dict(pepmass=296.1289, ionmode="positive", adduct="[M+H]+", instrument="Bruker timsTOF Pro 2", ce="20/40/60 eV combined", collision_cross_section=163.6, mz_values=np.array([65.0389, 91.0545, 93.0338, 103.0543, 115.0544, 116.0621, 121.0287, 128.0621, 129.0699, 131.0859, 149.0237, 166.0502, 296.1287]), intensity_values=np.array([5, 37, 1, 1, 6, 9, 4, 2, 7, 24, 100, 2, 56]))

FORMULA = C18H17NO3
SMILES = O=C(NCC1Cc2ccccc2C1)c1cccc2c1OCO2
NAME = N-[(2,3-dihydro-1H-inden-2-yl)methyl]-1,3-dioxaindane-4-carboxamide
